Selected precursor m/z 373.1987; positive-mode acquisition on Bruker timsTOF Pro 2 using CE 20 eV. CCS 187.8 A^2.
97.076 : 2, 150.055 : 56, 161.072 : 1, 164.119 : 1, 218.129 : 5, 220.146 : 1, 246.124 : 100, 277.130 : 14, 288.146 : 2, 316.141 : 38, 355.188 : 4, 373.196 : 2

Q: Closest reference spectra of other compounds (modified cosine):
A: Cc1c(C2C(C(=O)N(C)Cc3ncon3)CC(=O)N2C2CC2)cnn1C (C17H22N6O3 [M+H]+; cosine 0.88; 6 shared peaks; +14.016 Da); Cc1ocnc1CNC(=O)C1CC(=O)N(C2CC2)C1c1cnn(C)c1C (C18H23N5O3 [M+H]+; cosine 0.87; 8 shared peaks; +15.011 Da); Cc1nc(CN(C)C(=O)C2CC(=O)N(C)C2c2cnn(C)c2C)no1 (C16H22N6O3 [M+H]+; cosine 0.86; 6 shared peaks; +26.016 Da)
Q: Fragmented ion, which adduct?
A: [M+H]+
Q: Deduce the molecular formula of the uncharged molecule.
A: C18H24N6O3
Q: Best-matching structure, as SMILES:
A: CCc1nnc(CNC(=O)C2CC(=O)N(C3CC3)C2c2cnn(C)c2C)o1
